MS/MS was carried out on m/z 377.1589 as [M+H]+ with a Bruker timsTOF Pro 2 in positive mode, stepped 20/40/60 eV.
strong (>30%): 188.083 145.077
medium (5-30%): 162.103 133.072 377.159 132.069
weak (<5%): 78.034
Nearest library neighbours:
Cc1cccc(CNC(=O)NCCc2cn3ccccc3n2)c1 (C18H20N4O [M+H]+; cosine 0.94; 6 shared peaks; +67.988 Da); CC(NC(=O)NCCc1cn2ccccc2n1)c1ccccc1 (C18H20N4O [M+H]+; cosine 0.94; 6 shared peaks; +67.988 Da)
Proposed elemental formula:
C19H19F3N4O
Identify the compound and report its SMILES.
c1ccc2nc(CCNC(=O)NC(C)c3cccc(C(F)(F)F)c3)cn2c1
